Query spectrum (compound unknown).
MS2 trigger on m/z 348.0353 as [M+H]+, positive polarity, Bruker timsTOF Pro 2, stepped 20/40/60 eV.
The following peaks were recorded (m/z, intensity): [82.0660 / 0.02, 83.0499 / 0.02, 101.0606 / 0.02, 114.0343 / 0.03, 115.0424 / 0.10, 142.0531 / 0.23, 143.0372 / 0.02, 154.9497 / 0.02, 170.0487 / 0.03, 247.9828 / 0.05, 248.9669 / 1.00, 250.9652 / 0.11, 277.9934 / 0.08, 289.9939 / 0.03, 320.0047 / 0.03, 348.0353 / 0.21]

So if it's [M+H]+, the molecule itself is 348.0353 - 1.0073 = 347.0280 Da.
Allowing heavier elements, C15H14BrN3O2 fits at +3.1 ppm (RDBE 10).
Sub-formulas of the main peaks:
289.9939 C12H9BrN3O+, loss of C3H6O
277.9934 C11H9BrN3O+, loss of C4H6O
248.9669 C10H6BrN2O+, loss of C5H9NO
247.9828 C10H7BrN3+, loss of C5H8O2
142.0531 C9H6N2+, loss of C6H9BrNO2
For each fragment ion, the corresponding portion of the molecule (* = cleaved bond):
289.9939 *CCN(*)C(=O)c1ccn(-c2cccc(Br)c2)n1
277.9934 *CN(*)C(=O)c1ccn(-c2cccc(Br)c2)n1
248.9669 *C(=O)c1ccn(-c2cccc(Br)c2)n1
142.0531 *c1cccc(-n2ccc(*)n2)c1
Taken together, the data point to O=C(c1ccn(-c2cccc(Br)c2)n1)N1CCC12COC2 (C15H14BrN3O2).
